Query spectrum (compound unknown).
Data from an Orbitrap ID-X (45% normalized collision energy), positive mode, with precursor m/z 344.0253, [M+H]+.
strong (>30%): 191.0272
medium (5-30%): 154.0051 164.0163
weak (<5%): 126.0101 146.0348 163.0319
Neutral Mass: 343.0182
Precursor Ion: C16H11ClN3O2S+
Formula: C16H10ClN3O2S
Rdbe: 13
Groups: benzene ring, thiazole, aryl chloride
Smiles: n1(-c2ccc(Cl)cc2)c(=O)nc2sc3cc(C)ccc3n2c1=O
Name: 3-(4-chlorophenyl)-8-methyl-2H-[1,3,5]triazino[2,1-b][1,3]benzothiazole-2,4(3H)-dione
